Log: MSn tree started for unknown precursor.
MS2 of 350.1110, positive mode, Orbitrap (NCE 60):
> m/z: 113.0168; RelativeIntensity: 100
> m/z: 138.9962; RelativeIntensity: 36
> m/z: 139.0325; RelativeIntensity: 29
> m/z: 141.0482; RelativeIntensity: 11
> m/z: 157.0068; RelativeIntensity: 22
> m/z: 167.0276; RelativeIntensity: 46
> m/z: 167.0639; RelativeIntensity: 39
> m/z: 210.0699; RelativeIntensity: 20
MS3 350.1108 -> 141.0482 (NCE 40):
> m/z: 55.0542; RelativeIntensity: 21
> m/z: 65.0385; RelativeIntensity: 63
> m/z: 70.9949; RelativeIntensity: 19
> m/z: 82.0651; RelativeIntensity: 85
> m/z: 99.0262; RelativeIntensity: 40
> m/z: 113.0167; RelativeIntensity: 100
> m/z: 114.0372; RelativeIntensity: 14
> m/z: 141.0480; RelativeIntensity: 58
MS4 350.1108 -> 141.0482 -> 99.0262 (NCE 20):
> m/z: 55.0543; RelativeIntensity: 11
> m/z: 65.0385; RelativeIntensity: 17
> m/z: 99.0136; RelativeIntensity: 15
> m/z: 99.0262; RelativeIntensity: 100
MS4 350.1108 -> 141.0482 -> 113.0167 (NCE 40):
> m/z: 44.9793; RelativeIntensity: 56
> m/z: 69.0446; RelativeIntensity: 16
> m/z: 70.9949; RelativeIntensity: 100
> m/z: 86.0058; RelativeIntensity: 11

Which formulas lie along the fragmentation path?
C15H20N5OS2+ -(C9H11N3OS)-> C6H9N2S+ -(CH2N2)-> C5H7S+
C15H20N5OS2+ -(C9H11N3OS)-> C6H9N2S+ -(C2H4)-> C4H5N2S+
ADDUCT: [M+H]+
FORMULA: C15H19N5OS2
SMILES: C1CN(c2nccs2)CCC1NC(=O)Nc1nc(C2CC2)cs1
